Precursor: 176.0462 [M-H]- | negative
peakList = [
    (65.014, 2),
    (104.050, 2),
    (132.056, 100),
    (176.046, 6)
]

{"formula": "C8H7N3O2", "fragments": "132.056 C7H6N3-", "neutral_losses": "CO2 (carbon dioxide) to 132.056", "rdbe": "7", "smiles": "Cc1c(C(=O)O)cnc2ccnn12", "instrument": "Orbitrap ID-X", "collision_energy": "NCE 20%"}
